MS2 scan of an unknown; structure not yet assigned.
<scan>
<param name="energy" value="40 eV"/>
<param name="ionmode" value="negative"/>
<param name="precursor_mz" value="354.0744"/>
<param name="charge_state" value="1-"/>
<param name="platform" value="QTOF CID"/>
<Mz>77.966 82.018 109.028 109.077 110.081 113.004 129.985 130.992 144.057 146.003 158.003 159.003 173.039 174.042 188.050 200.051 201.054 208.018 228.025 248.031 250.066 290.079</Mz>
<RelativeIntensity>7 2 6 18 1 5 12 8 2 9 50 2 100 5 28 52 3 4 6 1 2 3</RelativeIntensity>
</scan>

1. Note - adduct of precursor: [M-H]-
2. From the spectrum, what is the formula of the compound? C12H16F3N3O4S
3. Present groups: carboxylic acid; sulfonamide; pyrrolidine; imidazole; trifluoromethyl
4. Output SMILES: CC(C)n1cnc(S(=O)(=O)N2CC(C(=O)O)C(C(F)(F)F)C2)c1
5. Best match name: (3S,4S)-1-{[1-(propan-2-yl)-1H-imidazol-4-yl]sulfonyl}-4-(trifluoromethyl)pyrrolidine-3-carboxylic acid
